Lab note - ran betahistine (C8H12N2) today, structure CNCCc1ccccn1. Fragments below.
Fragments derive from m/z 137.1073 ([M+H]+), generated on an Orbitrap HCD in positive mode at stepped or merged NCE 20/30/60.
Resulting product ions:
44.049 47 C2H6N+
53.038 5
78.033 2 C5H4N+
94.065 100 C6H8N+
106.065 13 C7H8N+
137.107 15 C8H13N2+
